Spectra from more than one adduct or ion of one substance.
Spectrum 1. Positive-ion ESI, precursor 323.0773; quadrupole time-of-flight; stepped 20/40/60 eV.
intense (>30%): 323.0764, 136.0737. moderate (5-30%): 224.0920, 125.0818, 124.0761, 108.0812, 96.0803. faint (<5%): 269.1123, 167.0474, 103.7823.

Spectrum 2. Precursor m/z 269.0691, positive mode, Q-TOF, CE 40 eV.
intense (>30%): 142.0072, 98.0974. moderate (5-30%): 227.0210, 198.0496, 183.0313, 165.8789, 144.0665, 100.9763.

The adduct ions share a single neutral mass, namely 300.0881 from 323.0773 as [M+Na]+; 300.0880 from 269.0691 as [M+H-CH3OH]+.
{"formula": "C13H17ClN2O4", "fragments": "from the [M+H-CH3OH]+ precursor, 227.0210 C9H8ClN2O3+; 183.0313 C8H8ClN2O+; 144.0665 C6H10NO3+; 142.0072 C6H5ClNO+; 98.0974 C6H12N+", "name": "1-(4-chloro-1-methyl-1H-pyrrole-2-carbonyl)-2-(methoxymethyl)pyrrolidine-2-carboxylic acid", "smiles": "COCC1(C(=O)O)CCCN1C(=O)c1cc(Cl)cn1C"}
